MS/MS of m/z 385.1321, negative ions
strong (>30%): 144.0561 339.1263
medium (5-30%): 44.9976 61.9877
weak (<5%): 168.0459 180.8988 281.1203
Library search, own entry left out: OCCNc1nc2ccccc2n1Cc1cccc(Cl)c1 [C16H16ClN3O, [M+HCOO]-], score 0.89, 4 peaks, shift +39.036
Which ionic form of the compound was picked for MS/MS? [M+HCOO]-
Neutral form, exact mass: 340.1336
Candidate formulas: C12H22ClF5N2O (-0.5 ppm), C15H26F2O2S2 (-1.0 ppm), C18H17FN4O2 (+1.0 ppm), C10H18F6N4O2 (+1.5 ppm); 29 CHNOPSFCl formulas within 5 ppm
Suggest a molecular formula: C18H17FN4O2
Annotated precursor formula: C19H18FN4O4-
Product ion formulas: 339.1263 C18H16FN4O2-, 144.0561 C8H6N3-
What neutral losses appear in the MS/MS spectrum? CH2O2 (formic acid from the adduct) to 339.1263
Give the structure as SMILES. O=C(COc1ccc(F)cc1)NCCn1cc(-c2ccncc2)cn1
MS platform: Orbitrap ID-X
Which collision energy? NCE 15
